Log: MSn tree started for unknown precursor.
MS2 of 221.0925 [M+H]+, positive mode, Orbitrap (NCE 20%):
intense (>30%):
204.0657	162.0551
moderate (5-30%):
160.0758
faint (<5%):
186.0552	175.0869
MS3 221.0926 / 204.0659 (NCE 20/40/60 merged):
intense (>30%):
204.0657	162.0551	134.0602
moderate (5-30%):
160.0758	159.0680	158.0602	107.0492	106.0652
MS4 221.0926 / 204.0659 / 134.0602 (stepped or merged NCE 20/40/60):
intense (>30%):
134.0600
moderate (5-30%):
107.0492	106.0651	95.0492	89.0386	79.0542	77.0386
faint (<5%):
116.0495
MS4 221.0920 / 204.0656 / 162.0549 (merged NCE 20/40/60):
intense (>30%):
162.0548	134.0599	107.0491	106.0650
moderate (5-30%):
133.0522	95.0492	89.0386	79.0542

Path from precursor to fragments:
C11H13N2O3+, minus H3N gives C11H10NO3+, minus C3H2O2 gives C8H8NO+
C11H13N2O3+, minus H3N gives C11H10NO3+, minus C2H2O gives C9H8NO2+
{"formula": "C11H12N2O3", "class": "Indoles and derivatives / Tryptamines and derivatives", "name": "5-hydroxy-L-tryptophan", "smiles": "NC(Cc1c[nH]c2ccc(O)cc12)C(=O)O", "reported_from": "Homo sapiens"}
